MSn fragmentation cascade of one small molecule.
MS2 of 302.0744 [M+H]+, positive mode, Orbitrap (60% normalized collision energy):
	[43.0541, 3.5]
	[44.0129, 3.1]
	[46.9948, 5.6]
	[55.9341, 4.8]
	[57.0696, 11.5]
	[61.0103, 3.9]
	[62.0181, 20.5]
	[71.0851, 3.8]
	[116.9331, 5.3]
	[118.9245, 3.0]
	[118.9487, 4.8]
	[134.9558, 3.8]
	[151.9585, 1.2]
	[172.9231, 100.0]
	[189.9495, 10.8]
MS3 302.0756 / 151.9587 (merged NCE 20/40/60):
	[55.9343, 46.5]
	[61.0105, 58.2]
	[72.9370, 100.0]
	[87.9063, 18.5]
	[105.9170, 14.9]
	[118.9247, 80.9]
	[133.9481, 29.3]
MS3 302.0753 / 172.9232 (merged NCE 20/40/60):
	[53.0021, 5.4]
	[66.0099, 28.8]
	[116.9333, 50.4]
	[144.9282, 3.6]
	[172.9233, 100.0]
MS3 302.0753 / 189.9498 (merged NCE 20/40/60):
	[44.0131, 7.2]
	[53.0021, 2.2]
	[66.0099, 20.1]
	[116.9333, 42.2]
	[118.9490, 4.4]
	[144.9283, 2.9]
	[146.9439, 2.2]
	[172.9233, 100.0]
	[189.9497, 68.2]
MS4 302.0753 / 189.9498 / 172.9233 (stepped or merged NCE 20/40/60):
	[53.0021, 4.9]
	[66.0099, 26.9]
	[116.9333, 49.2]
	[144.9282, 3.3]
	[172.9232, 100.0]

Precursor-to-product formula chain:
C13H21BrNO2+, minus C8H19N gives C5H2BrO2+
C13H21BrNO2+, minus C8H16 gives C5H5BrNO2+, minus H3N gives C5H2BrO2+
1. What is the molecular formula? C13H20BrNO2
2. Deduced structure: CC(C)CCCC(C)NC(=O)c1ccc(Br)o1
3. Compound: 5-bromo-N-(6-methylheptan-2-yl)furan-2-carboxamide
